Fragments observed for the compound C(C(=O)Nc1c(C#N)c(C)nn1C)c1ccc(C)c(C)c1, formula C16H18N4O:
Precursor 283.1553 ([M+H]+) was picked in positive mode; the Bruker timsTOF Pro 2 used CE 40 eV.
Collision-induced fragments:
91.0549	26;
119.0861	288;
122.0593	160;
137.0827	1000
CCS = 170.2
